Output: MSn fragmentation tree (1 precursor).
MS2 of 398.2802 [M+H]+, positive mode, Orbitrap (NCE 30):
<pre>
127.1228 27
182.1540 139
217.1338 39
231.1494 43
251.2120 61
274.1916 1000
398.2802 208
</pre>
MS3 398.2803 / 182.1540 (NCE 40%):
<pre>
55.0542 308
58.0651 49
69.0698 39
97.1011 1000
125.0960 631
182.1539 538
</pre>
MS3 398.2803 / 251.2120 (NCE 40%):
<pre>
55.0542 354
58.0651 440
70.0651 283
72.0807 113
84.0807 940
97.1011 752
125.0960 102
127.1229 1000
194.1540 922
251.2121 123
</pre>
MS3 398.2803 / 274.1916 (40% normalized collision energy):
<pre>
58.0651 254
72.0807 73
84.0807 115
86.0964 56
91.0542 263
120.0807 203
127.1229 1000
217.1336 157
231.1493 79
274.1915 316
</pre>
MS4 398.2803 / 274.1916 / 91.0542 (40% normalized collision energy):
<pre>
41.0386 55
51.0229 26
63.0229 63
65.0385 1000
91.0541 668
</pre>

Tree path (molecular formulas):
C24H36N3O2+, minus C13H16N2O gives C11H20NO+
C24H36N3O2+, minus C9H9NO gives C15H27N2O+
C24H36N3O2+, minus C8H12O gives C16H24N3O+, minus C9H17N3O gives C7H7+
formula: C24H35N3O2
smiles: O=C(CC1CCCCC1)N1CCCN(C2CCN(Cc3ccccc3)C2=O)CC1
